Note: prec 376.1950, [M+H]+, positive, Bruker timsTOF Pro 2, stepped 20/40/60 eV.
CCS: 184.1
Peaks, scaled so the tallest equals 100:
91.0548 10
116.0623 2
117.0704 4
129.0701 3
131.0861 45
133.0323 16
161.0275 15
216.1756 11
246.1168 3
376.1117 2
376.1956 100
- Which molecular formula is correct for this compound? C21H29NO3S
- Identify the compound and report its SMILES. O=C(C1CCS(=O)(=O)CC1)N1CCCC1CC1CCCc2ccccc21
